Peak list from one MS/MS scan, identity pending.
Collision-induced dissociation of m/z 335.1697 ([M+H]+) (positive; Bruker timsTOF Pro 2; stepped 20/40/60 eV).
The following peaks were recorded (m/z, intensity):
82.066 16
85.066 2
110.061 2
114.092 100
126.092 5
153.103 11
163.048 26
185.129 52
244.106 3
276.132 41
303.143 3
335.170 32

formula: C14H21F3N4O2
smiles: CNC(=O)C1(COC)CCCN1Cc1nccn1CC(F)(F)F
